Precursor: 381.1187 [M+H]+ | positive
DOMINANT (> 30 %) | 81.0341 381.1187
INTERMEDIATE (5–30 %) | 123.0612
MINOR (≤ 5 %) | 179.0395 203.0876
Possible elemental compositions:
C20H17FN4OS (+1.9 ppm), C10H18FN8O5P (-2.0 ppm), C15H25Cl2F3O3 (-4.9 ppm), C18H27Cl2FOS (-7.8 ppm); 151 CHNOPSFCl formulas within 10 ppm
What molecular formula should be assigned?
C20H17FN4OS
Annotate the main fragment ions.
123.0612 C8H8F+, 81.0341 C5H5O+
Any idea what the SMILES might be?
Cc1ccc(CSc2nnc(-c3ccccn3)n2Cc2ccco2)cc1F
Instrument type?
Bruker timsTOF Pro 2
Energy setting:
20/40/60 eV combined
Collision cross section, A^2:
184.3
